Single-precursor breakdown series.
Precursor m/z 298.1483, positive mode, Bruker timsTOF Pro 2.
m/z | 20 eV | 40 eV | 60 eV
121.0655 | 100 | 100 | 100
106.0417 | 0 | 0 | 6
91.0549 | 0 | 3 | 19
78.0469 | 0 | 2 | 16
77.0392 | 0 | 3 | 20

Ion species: [M+H]+. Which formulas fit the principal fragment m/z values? 121.0655 C8H9O+; 91.0549 C7H7+; 78.0469 C6H6+; 77.0392 C6H5+. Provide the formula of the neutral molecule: C15H23NO3S. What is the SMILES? COc1ccc(CNC2CCCCC2S(C)(=O)=O)cc1.
